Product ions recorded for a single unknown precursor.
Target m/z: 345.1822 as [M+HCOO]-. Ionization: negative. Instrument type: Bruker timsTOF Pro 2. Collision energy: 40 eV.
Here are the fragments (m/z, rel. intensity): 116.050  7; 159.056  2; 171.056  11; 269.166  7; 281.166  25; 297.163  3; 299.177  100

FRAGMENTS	299.177 C18H23N2O2-; 281.166 C18H21N2O-; 269.166 C17H21N2O-; 171.056 C10H7N2O-; 116.050 C8H6N-
NEUTRAL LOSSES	CH2O2 (formic acid from the adduct) to 299.177
FORMULA	C18H24N2O2
GROUPS	amide; alcohol; benzene ring; indole
SMILES	O=C(NCC1(CCO)CCCCC1)c1ccc2cc[nH]c2c1
